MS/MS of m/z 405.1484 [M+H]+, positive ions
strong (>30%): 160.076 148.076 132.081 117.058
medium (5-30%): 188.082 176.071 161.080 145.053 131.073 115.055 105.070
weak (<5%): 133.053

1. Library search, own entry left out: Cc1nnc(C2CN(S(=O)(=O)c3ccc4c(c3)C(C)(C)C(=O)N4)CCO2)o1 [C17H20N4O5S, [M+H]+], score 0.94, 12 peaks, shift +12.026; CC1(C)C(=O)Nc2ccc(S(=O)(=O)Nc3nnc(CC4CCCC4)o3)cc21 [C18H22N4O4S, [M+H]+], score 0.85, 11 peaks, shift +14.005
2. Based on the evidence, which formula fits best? C20H24N2O5S
3. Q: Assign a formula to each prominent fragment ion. 160.076 C10H10NO+; 148.076 C9H10NO+; 145.053 C9H7NO+; 132.081 C9H10N+; 131.073 C9H9N+; 117.058 C8H7N+; 115.055 C9H7+; 105.070 C8H9+
4. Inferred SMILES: CCc1ccc(C2COCCN2S(=O)(=O)c2ccc3c(c2)C(C)(C)C(=O)N3)o1
5. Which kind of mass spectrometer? Bruker timsTOF Pro 2
6. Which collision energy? 60 eV
7. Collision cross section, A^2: 203.7
